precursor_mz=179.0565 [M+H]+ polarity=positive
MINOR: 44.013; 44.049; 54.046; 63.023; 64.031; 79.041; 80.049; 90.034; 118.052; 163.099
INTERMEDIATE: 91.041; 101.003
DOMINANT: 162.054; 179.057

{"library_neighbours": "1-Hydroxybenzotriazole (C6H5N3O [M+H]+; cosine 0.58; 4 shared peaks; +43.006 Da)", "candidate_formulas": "C7H6N4O2 (+0.8 ppm), C7H14OS2 (+3.5 ppm)", "formula": "C7H6N4O2", "fragments": "162.054 C7H6N4O+", "smiles": "Nc1n[n+]([O-])c2ccccc2[n+]1[O-]", "name": "Tirapazamine", "instrument": "Orbitrap ID-X", "collision_energy": "stepped or merged NCE 20/30/60"}
